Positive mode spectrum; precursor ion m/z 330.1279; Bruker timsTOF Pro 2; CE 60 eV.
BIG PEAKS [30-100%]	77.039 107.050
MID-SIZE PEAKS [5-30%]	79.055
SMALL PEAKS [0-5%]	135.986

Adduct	[M+H]+
Neutral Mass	329.1198
Candidate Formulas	C14H20FN3O3S (-1.0 ppm), C17H19N3O2S (+2.5 ppm), C10H19F3N5O2P (-6.8 ppm); 56 CHNOPSFCl formulas within 10 ppm
Formula	C17H19N3O2S
Fragments	107.050 C7H7O+; 79.055 C6H7+; 77.039 C6H5+
Diagnostic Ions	77.039 = phenyl
Smiles	c1ccc(CN(CCN(C)C)C(=O)c2cc(C#N)cs2)cc1O
